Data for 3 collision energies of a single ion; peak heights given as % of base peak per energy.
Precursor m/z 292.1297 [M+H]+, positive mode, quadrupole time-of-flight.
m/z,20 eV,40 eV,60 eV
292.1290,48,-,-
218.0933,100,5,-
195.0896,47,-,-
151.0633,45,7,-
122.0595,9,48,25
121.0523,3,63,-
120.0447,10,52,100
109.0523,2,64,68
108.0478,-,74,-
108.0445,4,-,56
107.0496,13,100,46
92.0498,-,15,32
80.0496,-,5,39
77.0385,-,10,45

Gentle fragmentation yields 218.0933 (C11H12N3O2+) as the main ion, while stronger fragmentation makes 120.0447 (C7H6NO+) the main ion.
{"fragments": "218.0933 C11H12N3O2+; 151.0633 C8H9NO2+; 122.0595 C7H8NO+; 121.0523 C7H7NO+; 120.0447 C7H6NO+; 109.0523 C6H7NO+; 108.0445 C6H6NO+; 107.0496 C7H7O+", "formula": "C14H17N3O4", "smiles": "CCOCC(=O)Nc1ccc(OCc2nc(C)no2)cc1"}
